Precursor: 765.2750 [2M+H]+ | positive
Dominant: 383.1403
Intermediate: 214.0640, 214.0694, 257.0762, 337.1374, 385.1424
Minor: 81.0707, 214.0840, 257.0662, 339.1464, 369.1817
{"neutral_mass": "382.1340", "formula": "C18H20F2N2O5", "groups": "carboxylic acid, urea, benzene ring, pyrrolidine, aryl fluoride", "smiles": "O=C(O)C1CCC(NC(=O)N2CC3Oc4c(F)ccc(F)c4OC3C2)CC1", "instrument": "Bruker timsTOF Pro 2", "collision_energy": "20/40/60 eV combined", "ccs": "272.0"}
